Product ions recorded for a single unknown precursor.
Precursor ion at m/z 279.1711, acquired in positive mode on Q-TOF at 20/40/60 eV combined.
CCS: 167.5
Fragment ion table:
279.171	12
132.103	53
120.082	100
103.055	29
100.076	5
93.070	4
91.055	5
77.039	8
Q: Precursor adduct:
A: [M+H]+
Q: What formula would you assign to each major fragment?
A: 132.103 C6H14NO2+, 120.082 C8H10N+, 103.055 C8H7+, 100.076 C5H10NO+, 77.039 C6H5+
Q: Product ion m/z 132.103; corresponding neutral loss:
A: C9H9NO
Q: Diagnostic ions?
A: 120.082 = phenylalanine immonium; 100.076 = methylene-morpholinium; 91.055 = benzyl/tropylium; 77.039 = phenyl
Q: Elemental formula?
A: C15H22N2O3
Q: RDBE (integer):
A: 6
Q: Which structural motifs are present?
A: amide, methoxy, primary amine, benzene ring, morpholine
Q: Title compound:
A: 2-amino-1-[2-(methoxymethyl)morpholin-4-yl]-3-phenylpropan-1-one
Q: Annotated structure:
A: COCC1CN(C(=O)C(N)Cc2ccccc2)CCO1
